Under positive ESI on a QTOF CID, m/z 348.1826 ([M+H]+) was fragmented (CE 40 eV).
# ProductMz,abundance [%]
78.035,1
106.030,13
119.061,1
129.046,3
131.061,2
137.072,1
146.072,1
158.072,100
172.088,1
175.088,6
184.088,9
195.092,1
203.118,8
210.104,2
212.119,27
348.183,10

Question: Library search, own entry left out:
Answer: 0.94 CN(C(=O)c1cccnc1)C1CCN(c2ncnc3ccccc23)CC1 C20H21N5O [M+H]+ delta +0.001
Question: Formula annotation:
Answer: C20H21N5O
Question: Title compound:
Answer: N-methyl-N-[1-(quinazolin-4-yl)piperidin-4-yl]pyridine-4-carboxamide
Question: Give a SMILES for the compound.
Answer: CN(C(=O)c1ccncc1)C1CCN(c2ncnc3ccccc23)CC1
